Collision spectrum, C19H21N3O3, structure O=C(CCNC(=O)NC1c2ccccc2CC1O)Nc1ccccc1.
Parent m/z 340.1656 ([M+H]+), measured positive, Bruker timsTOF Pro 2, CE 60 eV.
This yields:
S (above 30% of base peak): m/z 77.040 [C6H5+], 94.066 [C6H8N+], 105.071 [C8H9+], 133.066 [C9H9O+]
M (5-30%): m/z 79.055 [C6H7+], 91.055 [C7H7+], 92.050 [C6H6N+], 103.055 [C8H7+], 115.055 [C9H7+], 118.066 [C8H8N+], 120.045 [C7H6NO+], 132.082 [C9H10N+]
W (below 5%): m/z 98.024 [C4H4NO2+], 136.076 [C8H10NO+], 148.076 [C9H10NO+]
